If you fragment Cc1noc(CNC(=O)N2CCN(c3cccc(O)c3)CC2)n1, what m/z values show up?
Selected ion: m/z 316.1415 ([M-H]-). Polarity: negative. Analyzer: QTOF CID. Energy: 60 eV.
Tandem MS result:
strong (>30%): 120.044 [C7H6NO-] 177.102 [C10H13N2O-]
medium (5-30%): 93.034 [C6H5O-] 97.004 106.044 107.037 [C4H3N4-] 118.029 [C7H4NO-] 122.063 [C7H8NO-]
CCS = 184.3
